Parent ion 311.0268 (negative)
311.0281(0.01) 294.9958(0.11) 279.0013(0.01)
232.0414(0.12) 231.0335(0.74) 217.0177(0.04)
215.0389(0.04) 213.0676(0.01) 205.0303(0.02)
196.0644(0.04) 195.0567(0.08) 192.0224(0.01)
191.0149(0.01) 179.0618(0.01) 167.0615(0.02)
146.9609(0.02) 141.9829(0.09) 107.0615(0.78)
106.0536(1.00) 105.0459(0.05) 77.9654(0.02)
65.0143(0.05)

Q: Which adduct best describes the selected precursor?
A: [M-H]-
Q: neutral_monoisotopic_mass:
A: 312.0335
Q: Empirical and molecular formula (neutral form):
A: C13H13ClN2O3S
Q: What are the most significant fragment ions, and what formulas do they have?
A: 294.9958 C12H8ClN2O3S-, 107.0615 C6H7N2-, 106.0536 C6H6N2-
Q: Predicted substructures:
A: methoxy, sulfonamide, benzene ring, pyridine, aryl chloride
Q: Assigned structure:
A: COc1ccc(Cl)cc1S(=O)(=O)Nc1ccnc(C)c1
Q: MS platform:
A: Orbitrap ID-X
Q: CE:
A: NCE 60%
